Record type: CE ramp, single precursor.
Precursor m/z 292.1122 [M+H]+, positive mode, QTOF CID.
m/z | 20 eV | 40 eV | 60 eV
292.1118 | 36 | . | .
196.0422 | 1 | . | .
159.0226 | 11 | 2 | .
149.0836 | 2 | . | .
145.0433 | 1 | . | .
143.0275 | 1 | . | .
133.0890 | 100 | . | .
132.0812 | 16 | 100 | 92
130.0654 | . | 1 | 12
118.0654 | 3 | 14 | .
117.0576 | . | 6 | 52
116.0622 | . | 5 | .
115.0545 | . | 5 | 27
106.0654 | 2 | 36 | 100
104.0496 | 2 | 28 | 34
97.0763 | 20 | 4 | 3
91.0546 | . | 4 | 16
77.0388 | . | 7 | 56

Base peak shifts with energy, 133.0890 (C9H11N+) first, then 106.0654 (C7H8N+) at the top of the ramp.
Which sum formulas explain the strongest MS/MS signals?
159.0226 C5H7N2O2S+, 133.0890 C9H11N+, 132.0812 C9H10N+, 130.0654 C9H8N+, 115.0545 C9H7+, 106.0654 C7H8N+, 104.0496 C7H6N+, 97.0763 C5H9N2+
Best-fit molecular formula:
C14H17N3O2S
Structure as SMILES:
C=CCN(c1ccccc1)S(=O)(=O)c1cn(C)c(C)n1
Chemical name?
1,2-dimethyl-N-phenyl-N-(prop-2-en-1-yl)-1H-imidazole-4-sulfonamide
